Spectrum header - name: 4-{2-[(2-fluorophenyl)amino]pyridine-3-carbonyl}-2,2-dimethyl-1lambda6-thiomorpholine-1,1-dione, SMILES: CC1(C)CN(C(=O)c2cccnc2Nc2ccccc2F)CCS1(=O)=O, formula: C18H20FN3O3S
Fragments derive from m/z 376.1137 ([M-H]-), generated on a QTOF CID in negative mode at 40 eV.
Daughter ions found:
peaks = [(63.9629, 5, "O2S-"), (90.9870, 86, "C2H3O2S-"), (91.0298, 4, "C5H3N2-"), (157.0403, 5, "C9H5N2O-"), (167.0618, 91, "C11H7N2-"), (185.0516, 2, "C11H6FN2-"), (211.0020, 3), (212.0064, 7), (236.0823, 45, "C14H10N3O-"), (264.1134, 100, "C16H14N3O-"), (284.1227, 4)]
CCS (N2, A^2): 182.8
